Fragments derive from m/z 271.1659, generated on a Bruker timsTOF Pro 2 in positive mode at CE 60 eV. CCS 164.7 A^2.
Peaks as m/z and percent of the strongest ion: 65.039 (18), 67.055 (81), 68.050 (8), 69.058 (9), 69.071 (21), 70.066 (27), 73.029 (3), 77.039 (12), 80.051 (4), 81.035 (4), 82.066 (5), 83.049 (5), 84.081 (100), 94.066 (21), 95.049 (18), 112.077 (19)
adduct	[M+H]+
formula	C13H22N2O4
fragments	94.066 C6H8N+, 84.081 C5H10N+, 70.066 C4H8N+, 69.071 C5H9+, 67.055 C5H7+
smiles	CCOC(=O)CCN(C)C(=O)C1CCCCC(=O)N1
